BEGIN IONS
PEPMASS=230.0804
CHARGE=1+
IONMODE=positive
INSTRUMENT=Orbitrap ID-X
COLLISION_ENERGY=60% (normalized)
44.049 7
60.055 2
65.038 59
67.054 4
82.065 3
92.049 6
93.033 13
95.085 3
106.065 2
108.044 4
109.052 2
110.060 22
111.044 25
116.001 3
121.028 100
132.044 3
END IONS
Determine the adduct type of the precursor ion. [M+H]+. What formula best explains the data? C13H11NO3. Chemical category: Anilides. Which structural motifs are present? amide; phenol; benzene ring. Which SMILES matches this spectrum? c1cccc(O)c1C(=O)Nc1ccc(O)cc1. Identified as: osalmid.
